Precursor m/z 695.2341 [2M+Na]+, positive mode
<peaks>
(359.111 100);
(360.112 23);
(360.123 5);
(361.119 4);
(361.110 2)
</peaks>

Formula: C18H16N4O3
Instrument: Bruker timsTOF Pro 2
Collision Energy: 20 eV
Ccs: 255.2
